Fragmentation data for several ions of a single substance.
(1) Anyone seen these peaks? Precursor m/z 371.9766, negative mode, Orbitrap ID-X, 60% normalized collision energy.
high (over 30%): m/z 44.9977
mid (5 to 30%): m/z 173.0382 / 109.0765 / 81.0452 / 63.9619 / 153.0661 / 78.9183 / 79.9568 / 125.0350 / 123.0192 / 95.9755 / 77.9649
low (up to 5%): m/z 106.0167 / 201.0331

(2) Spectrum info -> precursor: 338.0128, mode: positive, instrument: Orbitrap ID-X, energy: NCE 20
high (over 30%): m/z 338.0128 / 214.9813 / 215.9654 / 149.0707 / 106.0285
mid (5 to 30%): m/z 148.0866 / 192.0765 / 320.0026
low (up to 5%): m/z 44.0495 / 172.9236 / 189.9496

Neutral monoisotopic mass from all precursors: 337.0072 from 371.9766 as [M+Cl]-; 337.0055 from 338.0128 as [M+H]+.
Q: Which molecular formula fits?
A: C13H12BrN3O3
Q: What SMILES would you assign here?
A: O=C(NCCNC(=O)c1ccc(Br)o1)c1cccnc1
